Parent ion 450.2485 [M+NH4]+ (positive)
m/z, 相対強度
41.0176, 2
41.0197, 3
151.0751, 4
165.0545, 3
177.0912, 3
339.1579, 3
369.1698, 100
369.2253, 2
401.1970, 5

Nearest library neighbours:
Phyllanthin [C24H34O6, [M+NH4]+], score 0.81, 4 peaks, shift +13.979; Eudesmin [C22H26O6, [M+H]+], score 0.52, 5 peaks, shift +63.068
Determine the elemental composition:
C24H32O7
Biosynthetic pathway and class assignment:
Shikimates and Phenylpropanoids > Lignans
Functional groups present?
methoxy, benzene ring
Best-matching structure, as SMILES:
COCC(Cc1ccc(OC)c(OC)c1)C(COC)Cc1cc(OC)c2c(c1)OCO2
Give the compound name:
Niranthin
Primary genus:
Phyllanthus
Instrument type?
Orbitrap ID-X
Which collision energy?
15% (normalized)
